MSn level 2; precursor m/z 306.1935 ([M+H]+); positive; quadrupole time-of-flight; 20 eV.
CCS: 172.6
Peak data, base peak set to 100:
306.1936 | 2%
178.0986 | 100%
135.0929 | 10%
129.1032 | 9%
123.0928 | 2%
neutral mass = 305.1852
precursor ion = C15H24N5O2+
fragments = 178.0986 C9H12N3O+; 135.0929 C8H11N2+; 129.1032 C6H13N2O+
formula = C15H23N5O2
rdbe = 7
groups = lactam; urea; pyridine
smiles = CN(C)c1ncccc1CNC(=O)NC1CCCCNC1=O
